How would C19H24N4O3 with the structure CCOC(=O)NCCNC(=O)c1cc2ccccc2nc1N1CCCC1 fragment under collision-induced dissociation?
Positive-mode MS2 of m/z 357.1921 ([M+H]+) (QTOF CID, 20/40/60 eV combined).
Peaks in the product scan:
m/z 128.050(14) (C9H6N+) | 156.045(3) (C10H6NO+) | 167.073(3) (C12H9N+) | 178.066(3) (C13H8N+) | 180.082(12) (C13H10N+) | 181.078(6) (C12H9N2+) | 182.084(4) (C12H10N2+) | 183.057(3) (C11H7N2O+) | 184.063(3) (C11H8N2O+) | 197.072(9) (C12H9N2O+) | 205.077(3) (C14H9N2+) | 206.085(14) (C14H10N2+) | 207.092(41) (C14H11N2+) | 225.103(100) (C14H13N2O+) | 357.193(66) (C19H25N4O3+).
Collision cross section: 189.2
